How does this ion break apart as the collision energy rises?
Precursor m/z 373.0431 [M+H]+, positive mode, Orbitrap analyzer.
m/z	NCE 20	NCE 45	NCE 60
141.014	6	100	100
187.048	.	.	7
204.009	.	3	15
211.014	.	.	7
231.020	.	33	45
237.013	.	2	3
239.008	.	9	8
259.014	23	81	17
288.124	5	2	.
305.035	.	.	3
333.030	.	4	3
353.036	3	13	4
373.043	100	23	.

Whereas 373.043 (C16H10F5N2OS+) is the most intense fragment under gentle conditions, 141.014 (C7H3F2O+) prevails under harsh ones.
1. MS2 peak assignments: 353.036 C16H9F4N2OS+; 259.014 C13H5F2N2S+; 231.020 C9H6F3N2S+; 141.014 C7H3F2O+
2. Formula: C16H9F5N2OS
3. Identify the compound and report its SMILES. Cc1cc(C(F)(F)F)nc2sc(C(=O)c3ccc(F)cc3F)c(N)c12
